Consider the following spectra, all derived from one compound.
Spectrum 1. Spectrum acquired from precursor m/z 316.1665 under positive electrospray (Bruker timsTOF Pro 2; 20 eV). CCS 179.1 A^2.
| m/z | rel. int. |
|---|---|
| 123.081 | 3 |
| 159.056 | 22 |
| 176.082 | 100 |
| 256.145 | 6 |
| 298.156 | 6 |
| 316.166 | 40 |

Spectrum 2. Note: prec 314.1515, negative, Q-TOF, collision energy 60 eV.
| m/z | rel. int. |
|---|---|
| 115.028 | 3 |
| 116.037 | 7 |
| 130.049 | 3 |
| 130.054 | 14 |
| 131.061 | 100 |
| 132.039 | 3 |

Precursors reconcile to 315.1592 from 316.1665 as [M+H]+; 315.1588 from 314.1515 as [M-H]-.
1. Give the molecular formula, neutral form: C17H21N3O3
2. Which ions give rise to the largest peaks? from the [M+H]+ precursor, 298.156 C17H20N3O2+; 256.145 C15H18N3O+; 176.082 C9H10N3O+; 159.056 C9H7N2O+
3. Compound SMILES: Cc1ccn2cc(C(=O)NC3(CC(=O)O)CCCCC3)nc2c1
